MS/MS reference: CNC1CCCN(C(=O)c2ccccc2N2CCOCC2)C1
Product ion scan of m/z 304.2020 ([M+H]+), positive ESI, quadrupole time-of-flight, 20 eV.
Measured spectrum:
144.0819 (7), 190.0872 (100), 286.1923 (5), 304.2022 (67)
CCS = 166.2
